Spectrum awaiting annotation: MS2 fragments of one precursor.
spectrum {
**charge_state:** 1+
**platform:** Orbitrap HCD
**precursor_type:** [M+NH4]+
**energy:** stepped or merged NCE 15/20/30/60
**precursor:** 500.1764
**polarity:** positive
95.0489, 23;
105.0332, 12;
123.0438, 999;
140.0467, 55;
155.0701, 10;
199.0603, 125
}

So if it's [M+NH4]+, the molecule itself is 500.1764 - 18.0338 = 482.1426 Da.
200 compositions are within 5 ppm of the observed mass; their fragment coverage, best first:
C18H22F4N4O7 +0.2 ppm, 100%
C25H29Cl2FO4 -0.2 ppm, 100%
C22H26O12 +0.3 ppm, 100%
C17H23N8O7P -0.3 ppm, 100%
Coverage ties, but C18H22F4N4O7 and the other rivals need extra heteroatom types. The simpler C22H26O12 is right (+0.3 ppm; RDBE 10).
Going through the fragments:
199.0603 C9H11O5+, loss of C13H19NO7
140.0467 C7H8O3+, loss of C15H22NO9
123.0438 C7H7O2+, loss of C15H23NO10
Portions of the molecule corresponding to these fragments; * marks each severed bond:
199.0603 *OC(=O)c1cc(OC)c(O)c(OC)c1
Class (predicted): Hydrolyzable tannins
Taken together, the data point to COc1cc(C(=O)OCc2ccc(OC3OC(CO)C(O)C(O)C3O)c(O)c2)cc(OC)c1O (C22H26O12).
